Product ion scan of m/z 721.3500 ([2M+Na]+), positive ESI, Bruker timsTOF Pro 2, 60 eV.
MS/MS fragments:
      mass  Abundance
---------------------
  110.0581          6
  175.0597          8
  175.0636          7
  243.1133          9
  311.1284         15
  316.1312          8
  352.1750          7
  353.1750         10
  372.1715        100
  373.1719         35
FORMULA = C18H24FN3O3
GROUPS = amide, tertiary amine, pyrrolidine, furan
SMILES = Cc1cc(C(=O)NCC2CC(F)CN2Cc2c(C)noc2C)c(C)o1
